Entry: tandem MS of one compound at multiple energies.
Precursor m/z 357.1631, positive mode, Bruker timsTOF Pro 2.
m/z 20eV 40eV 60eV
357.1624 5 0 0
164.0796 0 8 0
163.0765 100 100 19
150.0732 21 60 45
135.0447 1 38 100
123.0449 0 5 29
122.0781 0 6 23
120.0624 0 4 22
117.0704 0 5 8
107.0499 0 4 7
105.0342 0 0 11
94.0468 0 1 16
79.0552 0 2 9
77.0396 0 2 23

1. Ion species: [M+H]+
2. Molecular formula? C17H22F2N2O4
3. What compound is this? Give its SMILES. O=C(NCc1ccc2c(c1)OCCCO2)C1COCCN1CC(F)F
4. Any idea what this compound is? 4-(2,2-difluoroethyl)-N-[(3,4-dihydro-2H-1,5-benzodioxepin-7-yl)methyl]morpholine-3-carboxamide
